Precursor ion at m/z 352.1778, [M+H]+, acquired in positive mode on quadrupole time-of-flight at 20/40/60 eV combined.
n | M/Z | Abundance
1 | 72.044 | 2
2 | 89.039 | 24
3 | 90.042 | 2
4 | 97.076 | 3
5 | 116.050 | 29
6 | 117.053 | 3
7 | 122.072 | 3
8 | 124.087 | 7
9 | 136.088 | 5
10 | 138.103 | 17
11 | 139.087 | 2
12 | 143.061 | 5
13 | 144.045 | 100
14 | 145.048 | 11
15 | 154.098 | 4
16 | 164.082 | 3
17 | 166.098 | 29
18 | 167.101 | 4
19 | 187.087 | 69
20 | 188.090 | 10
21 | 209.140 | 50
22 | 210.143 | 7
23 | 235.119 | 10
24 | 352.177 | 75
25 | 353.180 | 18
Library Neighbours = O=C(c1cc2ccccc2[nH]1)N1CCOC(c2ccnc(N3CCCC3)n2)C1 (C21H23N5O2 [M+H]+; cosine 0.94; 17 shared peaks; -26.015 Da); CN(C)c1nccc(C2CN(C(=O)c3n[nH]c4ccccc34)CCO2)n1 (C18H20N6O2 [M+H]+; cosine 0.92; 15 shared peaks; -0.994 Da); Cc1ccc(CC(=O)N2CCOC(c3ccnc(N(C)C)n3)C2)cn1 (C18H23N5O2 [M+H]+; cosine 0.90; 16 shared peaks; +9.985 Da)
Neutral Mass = 351.1695
Formula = C19H21N5O2
Fragments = 235.119 C11H15N4O2+; 209.140 C10H17N4O+; 187.087 C11H11N2O+; 166.098 C8H12N3O+; 144.045 C9H6NO+; 138.103 C7H12N3+; 124.087 C6H10N3+; 116.050 C8H6N+
Groups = amide; benzene ring; indole; morpholine; pyrimidine
Smiles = CN(C)c1nccc(C2CN(C(=O)c3cc4ccccc4[nH]3)CCO2)n1
